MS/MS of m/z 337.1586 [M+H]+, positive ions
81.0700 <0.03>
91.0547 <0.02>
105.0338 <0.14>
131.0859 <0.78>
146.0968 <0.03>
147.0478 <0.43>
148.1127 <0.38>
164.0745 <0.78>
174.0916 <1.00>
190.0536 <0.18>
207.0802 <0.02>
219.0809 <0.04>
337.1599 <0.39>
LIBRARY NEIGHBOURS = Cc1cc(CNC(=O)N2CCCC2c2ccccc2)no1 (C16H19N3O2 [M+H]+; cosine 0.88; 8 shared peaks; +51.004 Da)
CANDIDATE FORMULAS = C11H23F3N2O6 (+1.5 ppm), C17H24N2O3S (+1.7 ppm), C11H24ClF3N4O2 (-7.9 ppm), C14H28N2O3S2 (-8.4 ppm); 50 CHNOPSFCl formulas within 10 ppm
FORMULA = C17H24N2O3S
PRECURSOR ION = C17H25N2O3S+
FRAGMENTS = 190.0536 C7H12NO3S+, 174.0916 C11H12NO+, 164.0745 C6H14NO2S+, 148.1127 C10H14N+, 147.0478 C6H11O2S+, 146.0968 C10H12N+, 131.0859 C10H11+
DIAGNOSTIC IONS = 91.0547 = benzyl/tropylium
NAME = 1-[(1,1-dioxo-1lambda6-thian-4-yl)methyl]-3-[(2-phenylcyclopropyl)methyl]urea
SMILES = C1CC(CNC(=O)NCC2CC2c2ccccc2)CCS1(=O)=O
INSTRUMENT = Bruker timsTOF Pro 2
COLLISION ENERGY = 20 eV
CCS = 174.8
